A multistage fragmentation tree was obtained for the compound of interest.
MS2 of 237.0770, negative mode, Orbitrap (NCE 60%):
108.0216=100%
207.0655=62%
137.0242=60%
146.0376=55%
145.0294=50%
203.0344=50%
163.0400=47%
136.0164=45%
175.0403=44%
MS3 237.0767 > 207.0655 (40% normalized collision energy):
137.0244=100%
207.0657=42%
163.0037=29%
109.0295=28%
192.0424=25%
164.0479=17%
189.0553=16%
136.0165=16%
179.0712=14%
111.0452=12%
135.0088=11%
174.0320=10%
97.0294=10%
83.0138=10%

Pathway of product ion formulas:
C12H13O5- -(CH2O)-> C11H11O4-
Precursor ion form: [M-H]-. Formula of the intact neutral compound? C12H14O5. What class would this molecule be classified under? Benzenoids > Tetralins. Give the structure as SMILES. C1CC(=O)c2c(cc(OC)c(CO)c2O)C1O.
